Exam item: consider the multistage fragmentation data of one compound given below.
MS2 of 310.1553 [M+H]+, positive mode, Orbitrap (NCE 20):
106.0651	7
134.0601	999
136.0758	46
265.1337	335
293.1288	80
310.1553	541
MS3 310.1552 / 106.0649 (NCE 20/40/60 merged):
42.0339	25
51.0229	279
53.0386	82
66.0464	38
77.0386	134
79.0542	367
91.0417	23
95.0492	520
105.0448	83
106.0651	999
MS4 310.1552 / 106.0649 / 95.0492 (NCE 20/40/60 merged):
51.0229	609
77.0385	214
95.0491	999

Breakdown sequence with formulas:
C18H20N3O2+, minus C11H12N2O2 gives C7H8N+
Formula	C18H19N3O2
Smiles	Cc1ccc(C(=O)N2Cc3ccccc3CC2C(N)=O)c(C)n1
